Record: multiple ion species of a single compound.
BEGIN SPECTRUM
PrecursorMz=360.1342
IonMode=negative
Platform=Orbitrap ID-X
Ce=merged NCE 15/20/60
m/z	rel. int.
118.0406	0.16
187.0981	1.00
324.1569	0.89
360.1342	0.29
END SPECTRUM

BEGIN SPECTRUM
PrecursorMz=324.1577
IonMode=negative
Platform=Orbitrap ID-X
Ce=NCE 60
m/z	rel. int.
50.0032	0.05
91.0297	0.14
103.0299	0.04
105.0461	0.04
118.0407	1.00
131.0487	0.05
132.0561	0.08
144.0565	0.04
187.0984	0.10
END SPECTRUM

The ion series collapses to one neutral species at 325.1648 from 360.1342 as [M+Cl]-, 325.1650 from 324.1577 as [M-H]-.
Deduce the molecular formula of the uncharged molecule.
C16H19N7O
Key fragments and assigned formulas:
from the [M+Cl]- precursor, 324.1569 C16H18N7O-; 187.0981 C10H11N4-; 118.0406 C6H4N3-
Propose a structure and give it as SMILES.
c1(C#N)ccc(N2CCN(C(=O)Nc3cnn(CC)c3)CC2)nc1
